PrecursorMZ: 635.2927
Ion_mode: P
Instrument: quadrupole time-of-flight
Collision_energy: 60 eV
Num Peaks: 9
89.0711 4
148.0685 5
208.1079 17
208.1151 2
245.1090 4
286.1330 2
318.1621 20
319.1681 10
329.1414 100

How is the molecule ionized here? [2M+Na]+
Formula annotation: C15H22N4OS
Which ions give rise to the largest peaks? 329.1414 C15H22N4NaOS+
What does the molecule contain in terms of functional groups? amide, pyrazole, thiazole
Suggested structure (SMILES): CCC(CC)n1nc(C(=O)N(C)Cc2cscn2)cc1C
Which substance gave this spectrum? N,5-dimethyl-1-(pentan-3-yl)-N-[(1,3-thiazol-4-yl)methyl]-1H-pyrazole-3-carboxamide
